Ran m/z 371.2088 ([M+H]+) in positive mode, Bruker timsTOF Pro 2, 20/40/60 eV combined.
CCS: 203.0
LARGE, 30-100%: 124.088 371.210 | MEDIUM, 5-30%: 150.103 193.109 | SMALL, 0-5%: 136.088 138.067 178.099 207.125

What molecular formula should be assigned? C20H26N4O3. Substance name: N-[1-(1,3-dimethyl-1H-pyrazol-5-yl)-2-oxopyrrolidin-3-yl]-2-[3-(propan-2-yl)phenoxy]acetamide. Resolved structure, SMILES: Cc1cc(N2CCC(NC(=O)COc3cccc(C(C)C)c3)C2=O)n(C)n1.
